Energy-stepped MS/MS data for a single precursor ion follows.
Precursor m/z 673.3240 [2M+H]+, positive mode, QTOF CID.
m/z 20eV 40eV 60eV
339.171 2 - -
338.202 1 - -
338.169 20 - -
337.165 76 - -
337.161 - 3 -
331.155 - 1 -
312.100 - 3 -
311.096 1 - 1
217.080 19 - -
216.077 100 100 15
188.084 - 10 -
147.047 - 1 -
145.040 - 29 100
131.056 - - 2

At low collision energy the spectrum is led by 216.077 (C11H10N3O2+); at high energy, 145.040 (C8H5N2O+) takes over.
Which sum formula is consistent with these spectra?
C19H20N4O2
Tentative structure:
CCc1ccccc1NC(=O)CN(C)C(=O)c1ccc2[nH]cnc2c1
